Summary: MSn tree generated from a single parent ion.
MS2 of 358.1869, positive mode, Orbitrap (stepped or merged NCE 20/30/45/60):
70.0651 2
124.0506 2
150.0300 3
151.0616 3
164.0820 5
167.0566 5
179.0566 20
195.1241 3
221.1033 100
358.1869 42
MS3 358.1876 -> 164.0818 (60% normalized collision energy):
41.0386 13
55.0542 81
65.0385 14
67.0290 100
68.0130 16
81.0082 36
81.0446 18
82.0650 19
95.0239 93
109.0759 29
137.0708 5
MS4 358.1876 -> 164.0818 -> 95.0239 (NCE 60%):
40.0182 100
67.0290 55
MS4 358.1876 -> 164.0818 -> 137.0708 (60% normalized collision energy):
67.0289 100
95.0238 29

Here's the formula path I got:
C18H24N5O3+ -(C10H14N2O2)-> C8H10N3O+ -(CHN)-> C7H9N2O+
Precursor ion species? [M+H]+
Write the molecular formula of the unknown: C18H23N5O3
Assigned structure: COc1ccc(NC(=O)Nc2cnc(OC)nc2N2CCCC2)c(C)c1
